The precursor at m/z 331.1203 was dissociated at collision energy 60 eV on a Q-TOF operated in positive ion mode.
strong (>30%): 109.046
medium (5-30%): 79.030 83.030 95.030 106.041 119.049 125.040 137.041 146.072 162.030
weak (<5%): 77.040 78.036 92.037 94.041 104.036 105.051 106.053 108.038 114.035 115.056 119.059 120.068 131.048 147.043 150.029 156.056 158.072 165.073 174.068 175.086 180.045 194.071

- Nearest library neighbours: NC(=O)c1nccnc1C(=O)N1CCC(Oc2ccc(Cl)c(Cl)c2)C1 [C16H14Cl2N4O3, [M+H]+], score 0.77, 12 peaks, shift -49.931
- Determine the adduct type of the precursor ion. [M+H]+
- Candidate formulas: C16H15FN4O3 (+0.6 ppm), C13H24F2O3S2 (-1.4 ppm), C9H21ClFN6O2P (-1.8 ppm), C10H24Cl2N6S (-9.1 ppm); 65 CHNOPSFCl formulas within 10 ppm
- Candidate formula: C16H15FN4O3
- Fragment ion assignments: 137.041 C8H6FO+; 119.049 C8H7O+; 109.046 C7H6F+
- Count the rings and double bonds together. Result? 11
- Structure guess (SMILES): NC(=O)c1nccnc1C(=O)N1CCC(Oc2cccc(F)c2)C1
